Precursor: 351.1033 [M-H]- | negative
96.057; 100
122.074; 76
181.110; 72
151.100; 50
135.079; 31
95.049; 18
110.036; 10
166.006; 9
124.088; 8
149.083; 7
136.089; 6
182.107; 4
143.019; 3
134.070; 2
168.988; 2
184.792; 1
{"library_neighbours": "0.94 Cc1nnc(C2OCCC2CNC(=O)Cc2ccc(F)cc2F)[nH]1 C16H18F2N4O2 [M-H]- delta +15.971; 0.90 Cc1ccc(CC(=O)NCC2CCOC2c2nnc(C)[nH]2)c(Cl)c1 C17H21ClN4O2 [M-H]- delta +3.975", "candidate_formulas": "C18H22Cl2N2O (-1.0 ppm), C16H18ClFN4O2 (+1.0 ppm), C14H14F2N6O3 (+2.9 ppm), C12H16F4N6S (+3.5 ppm), C16H23ClF2O2S (+8.6 ppm); 101 CHNOPSFCl formulas within 10 ppm", "formula": "C16H18ClFN4O2", "smiles": "c1ccc(Cl)c(F)c1CC(=O)NCC1CCOC1c1nnc(C)[nH]1", "instrument": "Bruker timsTOF Pro 2", "collision_energy": "60 eV", "ccs": "190.8"}
